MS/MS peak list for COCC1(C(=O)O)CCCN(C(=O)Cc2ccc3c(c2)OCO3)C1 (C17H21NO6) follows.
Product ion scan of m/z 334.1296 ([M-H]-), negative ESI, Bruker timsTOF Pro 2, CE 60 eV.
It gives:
# Mass int assignment
77.0398 27 C6H5-
89.0401 11 C7H5-
93.0349 17 C6H5O-
105.0341 36 C7H5O-
106.0436 57 C7H6O-
107.0506 100 C7H7O-
118.0268 6
119.0478 6
132.0240 6 C8H4O2-
133.0292 82 C8H5O2-
135.0455 8 C8H7O2-
171.0656 7 C8H11O4-
186.0935 6 C12H12NO-
188.1052 8
